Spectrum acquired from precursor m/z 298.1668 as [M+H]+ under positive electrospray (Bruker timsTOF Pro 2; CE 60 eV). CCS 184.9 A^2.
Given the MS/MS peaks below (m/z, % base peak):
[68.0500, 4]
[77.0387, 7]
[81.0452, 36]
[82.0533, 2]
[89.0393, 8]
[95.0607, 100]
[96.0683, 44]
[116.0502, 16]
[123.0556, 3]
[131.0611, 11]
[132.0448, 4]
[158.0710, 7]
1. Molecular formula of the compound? C16H19N5O
2. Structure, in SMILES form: Cc1nccn1Cc1nc(-c2ccc(CN(C)C)cc2)no1
